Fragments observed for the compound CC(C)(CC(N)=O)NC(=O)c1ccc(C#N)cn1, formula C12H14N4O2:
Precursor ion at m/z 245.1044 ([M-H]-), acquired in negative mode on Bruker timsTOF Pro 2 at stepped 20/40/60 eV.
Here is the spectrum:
(103.0300, 25)
(117.0464, 14)
(141.0662, 18)
(141.0702, 4)
(145.0401, 11)
(146.0360, 55)
(186.0676, 100)
(245.1045, 81)
Collision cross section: 156.7
